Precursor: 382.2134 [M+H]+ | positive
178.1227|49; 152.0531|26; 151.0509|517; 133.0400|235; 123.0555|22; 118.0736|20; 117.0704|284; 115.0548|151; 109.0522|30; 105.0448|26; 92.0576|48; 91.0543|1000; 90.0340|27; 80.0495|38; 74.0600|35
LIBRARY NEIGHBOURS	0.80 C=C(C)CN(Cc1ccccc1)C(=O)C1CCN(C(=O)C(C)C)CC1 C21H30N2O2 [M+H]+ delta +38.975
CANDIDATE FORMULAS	C15H33ClN5O2P (+0.2 ppm), C19H28FN3O4 (-0.7 ppm), C22H27N3O3 (+2.3 ppm), C12H28ClF4N7 (+8.0 ppm), C16H32FN3O4S (-9.5 ppm); 51 CHNOPSFCl formulas within 10 ppm
FORMULA	C22H27N3O3
FRAGMENTS	178.1227 C11H16NO+; 151.0509 C7H7N2O2+; 133.0400 C7H5N2O+; 117.0704 C9H9+; 115.0548 C9H7+; 91.0543 C7H7+; 80.0495 C5H6N+; 74.0600 C3H8NO+
SMILES	O=C(NCc1ccnc(OCC2CC2)c1)N1CCOC(Cc2ccccc2)C1
INSTRUMENT	Bruker timsTOF Pro 2
COLLISION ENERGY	60 eV
CCS	198.8
